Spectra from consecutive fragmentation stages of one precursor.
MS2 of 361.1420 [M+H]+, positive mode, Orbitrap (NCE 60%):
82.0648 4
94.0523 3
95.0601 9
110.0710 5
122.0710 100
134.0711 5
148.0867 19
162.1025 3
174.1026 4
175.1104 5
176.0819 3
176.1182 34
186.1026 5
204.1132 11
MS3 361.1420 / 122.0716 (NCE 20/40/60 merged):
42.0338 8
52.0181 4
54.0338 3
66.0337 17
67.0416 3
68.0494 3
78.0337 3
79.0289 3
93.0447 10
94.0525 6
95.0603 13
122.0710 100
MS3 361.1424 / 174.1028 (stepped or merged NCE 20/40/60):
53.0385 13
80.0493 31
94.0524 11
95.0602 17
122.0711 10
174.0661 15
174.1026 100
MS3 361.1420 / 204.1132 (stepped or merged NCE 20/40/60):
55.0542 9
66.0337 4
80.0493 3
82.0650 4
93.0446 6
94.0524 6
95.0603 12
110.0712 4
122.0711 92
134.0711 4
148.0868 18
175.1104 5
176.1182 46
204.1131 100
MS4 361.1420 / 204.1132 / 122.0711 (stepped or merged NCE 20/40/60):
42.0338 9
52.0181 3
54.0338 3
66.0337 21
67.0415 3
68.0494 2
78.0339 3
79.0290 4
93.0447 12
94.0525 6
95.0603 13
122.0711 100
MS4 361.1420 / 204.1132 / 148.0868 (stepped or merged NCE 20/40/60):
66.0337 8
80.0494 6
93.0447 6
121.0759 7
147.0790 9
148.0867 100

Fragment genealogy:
C18H22ClN4O2+, minus C12H14ClNO2 gives C6H8N3+
C18H22ClN4O2+, minus C8H10ClNO2 gives C10H12N3+
C18H22ClN4O2+, minus C7H8ClNO gives C11H14N3O+, minus C5H6O gives C6H8N3+
C18H22ClN4O2+, minus C7H8ClNO gives C11H14N3O+, minus C3H4O gives C8H10N3+
{"formula": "C18H21ClN4O2", "smiles": "COc1ccc(Cl)cc1NC(=O)C1CCN(c2ccc(C)nn2)CC1", "name": "N-(5-chloro-2-methoxyphenyl)-1-(6-methylpyridazin-3-yl)piperidine-4-carboxamide"}
